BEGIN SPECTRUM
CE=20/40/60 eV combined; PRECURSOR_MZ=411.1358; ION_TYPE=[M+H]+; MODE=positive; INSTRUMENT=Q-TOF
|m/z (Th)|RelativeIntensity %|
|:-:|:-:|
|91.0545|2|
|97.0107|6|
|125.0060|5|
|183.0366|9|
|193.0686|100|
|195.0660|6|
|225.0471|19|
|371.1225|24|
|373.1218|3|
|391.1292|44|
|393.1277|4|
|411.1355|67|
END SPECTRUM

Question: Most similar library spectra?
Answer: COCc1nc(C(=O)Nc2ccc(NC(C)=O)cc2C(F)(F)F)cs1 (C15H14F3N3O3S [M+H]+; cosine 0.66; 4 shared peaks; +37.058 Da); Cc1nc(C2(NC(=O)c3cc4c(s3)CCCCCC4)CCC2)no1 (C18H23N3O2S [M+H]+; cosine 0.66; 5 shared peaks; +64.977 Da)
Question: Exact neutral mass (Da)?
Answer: 410.1276
Question: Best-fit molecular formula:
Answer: C20H21F3N2O2S
Question: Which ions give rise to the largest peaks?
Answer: 393.1277 C20H20F3N2OS+; 391.1292 C20H21F2N2O2S+; 371.1225 C20H20FN2O2S+; 225.0471 C10H7F2N2O2+; 193.0686 C11H13OS+; 183.0366 C8H5F2N2O+; 125.0060 C6H5OS+; 97.0107 C5H5S+
Question: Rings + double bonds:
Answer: 10
Question: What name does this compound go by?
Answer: N-[4-acetamido-2-(trifluoromethyl)phenyl]-4H,5H,6H,7H,8H,9H-cycloocta[b]thiophene-2-carboxamide
Question: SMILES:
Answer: FC(F)(F)c1cc(NC(C)=O)ccc1NC(=O)c1cc2c(s1)CCCCCC2
